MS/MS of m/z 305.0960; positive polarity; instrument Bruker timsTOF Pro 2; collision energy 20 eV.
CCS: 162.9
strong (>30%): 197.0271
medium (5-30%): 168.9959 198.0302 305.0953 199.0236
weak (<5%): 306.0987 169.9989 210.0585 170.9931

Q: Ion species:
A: [M+H]+
Q: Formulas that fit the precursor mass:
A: C9H22Cl2N4OS (-1.4 ppm), C15H16N2O3S (+1.8 ppm), C12H15ClF2N4O (-5.0 ppm), C7H21ClN6OS2 (-6.4 ppm); 59 CHNOPSFCl formulas within 10 ppm
Q: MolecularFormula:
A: C15H16N2O3S
Q: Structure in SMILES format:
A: CCS(=O)(=O)c1ccccc1C(=O)N(C)c1ccccn1
Q: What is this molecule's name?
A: 2-(ethanesulfonyl)-N-methyl-N-(pyridin-2-yl)benzamide
